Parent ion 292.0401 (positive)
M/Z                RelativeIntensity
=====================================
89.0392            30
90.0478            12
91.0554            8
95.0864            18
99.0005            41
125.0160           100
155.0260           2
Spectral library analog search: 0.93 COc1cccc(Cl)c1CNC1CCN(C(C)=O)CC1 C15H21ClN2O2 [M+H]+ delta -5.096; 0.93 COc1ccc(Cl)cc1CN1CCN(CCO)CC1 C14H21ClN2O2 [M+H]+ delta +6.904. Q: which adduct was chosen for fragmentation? [M+H]+. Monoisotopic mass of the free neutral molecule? 291.0332. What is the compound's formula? C11H14ClNO4S. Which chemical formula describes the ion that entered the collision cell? C11H15ClNO4S+. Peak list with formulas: 125.0160 C7H6Cl+; 99.0005 C5H4Cl+; 95.0864 C7H11+; 91.0554 C7H7+; 90.0478 C7H6+; 89.0392 C7H5+. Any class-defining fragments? 125.0160 = chlorobenzyl; 91.0554 = benzyl/tropylium. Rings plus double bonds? 5. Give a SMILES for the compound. COc1ccc(Cl)cc1CS(=O)(=O)C(C)C(N)=O. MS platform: Bruker timsTOF Pro 2. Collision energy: 60 eV. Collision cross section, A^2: 168.6.
